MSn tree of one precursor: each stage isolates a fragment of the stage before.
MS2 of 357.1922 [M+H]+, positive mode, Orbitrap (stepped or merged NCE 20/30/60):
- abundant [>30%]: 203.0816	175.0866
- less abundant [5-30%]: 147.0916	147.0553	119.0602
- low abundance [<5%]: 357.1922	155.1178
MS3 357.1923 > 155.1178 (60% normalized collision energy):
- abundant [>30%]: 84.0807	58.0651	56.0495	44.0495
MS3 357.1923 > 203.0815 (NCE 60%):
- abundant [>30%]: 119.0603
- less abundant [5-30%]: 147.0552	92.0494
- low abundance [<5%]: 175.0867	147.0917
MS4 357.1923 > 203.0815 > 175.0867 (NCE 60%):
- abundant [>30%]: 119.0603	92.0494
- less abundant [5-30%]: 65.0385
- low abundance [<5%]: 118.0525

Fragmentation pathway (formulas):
C19H25N4O3+ -(C11H10N2O2)-> C8H15N2O+
C19H25N4O3+ -(C8H14N2O)-> C11H11N2O2+ -(CO)-> C10H11N2O+
{"formula": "C19H24N4O3", "smiles": "C1CC2C(=O)N(C)CC2N(C(=O)Cn2c(=O)n(CC)c3ccccc32)C1"}
